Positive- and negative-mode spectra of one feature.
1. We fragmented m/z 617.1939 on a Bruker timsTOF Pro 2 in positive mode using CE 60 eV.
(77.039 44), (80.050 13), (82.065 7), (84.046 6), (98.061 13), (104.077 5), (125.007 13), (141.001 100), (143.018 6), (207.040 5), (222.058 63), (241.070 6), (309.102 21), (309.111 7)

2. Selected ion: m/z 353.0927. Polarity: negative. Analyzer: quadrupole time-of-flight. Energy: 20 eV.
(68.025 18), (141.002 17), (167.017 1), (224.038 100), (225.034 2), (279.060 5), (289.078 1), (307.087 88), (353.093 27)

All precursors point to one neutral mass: 308.0933 from 617.1939 as [2M+H]+, 308.0945 from 353.0927 as [M+HCOO]-.
Formula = C13H16N4O3S
Fragments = from the [2M+H]+ precursor, 222.058 C11H12NO2S+, 141.001 C6H5O2S+, 98.061 C5H8NO+, 80.050 C5H6N+, 77.039 C6H5+
Name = 1-(benzenesulfonyl)-3-[(1H-1,2,3-triazol-1-yl)methyl]pyrrolidin-3-ol
Smiles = O=S(=O)(c1ccccc1)N1CCC(O)(Cn2ccnn2)C1
